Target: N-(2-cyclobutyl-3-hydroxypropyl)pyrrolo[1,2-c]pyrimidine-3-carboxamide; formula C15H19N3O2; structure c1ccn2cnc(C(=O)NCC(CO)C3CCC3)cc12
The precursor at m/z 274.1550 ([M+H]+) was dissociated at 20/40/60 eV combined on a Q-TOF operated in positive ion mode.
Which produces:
90.0340 25
112.1125 9 C7H14N+
117.0449 100 C7H5N2+
145.0401 81 C8H5N2O+
162.0667 3 C8H8N3O+
174.0666 6 C9H8N3O+
256.1451 18 C15H18N3O+
274.1556 23 C15H20N3O2+
